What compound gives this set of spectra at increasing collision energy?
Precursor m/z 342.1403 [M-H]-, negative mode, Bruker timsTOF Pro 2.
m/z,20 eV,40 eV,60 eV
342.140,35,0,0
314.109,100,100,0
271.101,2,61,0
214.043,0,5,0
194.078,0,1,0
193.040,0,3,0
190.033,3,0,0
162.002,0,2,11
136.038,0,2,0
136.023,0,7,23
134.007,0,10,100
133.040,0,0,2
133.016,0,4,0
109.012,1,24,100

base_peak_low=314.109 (C15H16N5OS-); base_peak_high=134.007 (C7H4NS-)
Fragments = 314.109 C15H16N5OS-, 162.002 C8H4NOS-, 136.023 C7H6NS-, 134.007 C7H4NS-, 109.012 C6H5S-
Formula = C17H21N5OS
Smiles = c12ccccc1C(NC(=O)N(C)Cc1nnc3n1CCC3)CCS2
Name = 1-(3,4-dihydro-2H-1-benzothiopyran-4-yl)-3-methyl-3-({5H,6H,7H-pyrrolo[2,1-c][1,2,4]triazol-3-yl}methyl)urea
